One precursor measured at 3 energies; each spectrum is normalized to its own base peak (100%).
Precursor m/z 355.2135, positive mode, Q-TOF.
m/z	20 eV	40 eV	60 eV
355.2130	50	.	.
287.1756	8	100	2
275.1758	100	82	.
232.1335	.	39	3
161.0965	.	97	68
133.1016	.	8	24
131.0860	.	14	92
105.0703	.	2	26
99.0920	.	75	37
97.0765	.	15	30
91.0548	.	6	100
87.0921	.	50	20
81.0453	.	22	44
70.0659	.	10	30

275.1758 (C16H23N2O2+) dominates at low energy and 91.0548 (C7H7+) at high energy.
1. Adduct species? [M+H]+
2. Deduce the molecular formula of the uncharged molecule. C20H26N4O2
3. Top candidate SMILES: C1CN(C(=O)COc2ccc3c(c2)CCCC3)CCN1Cc1ncc[nH]1
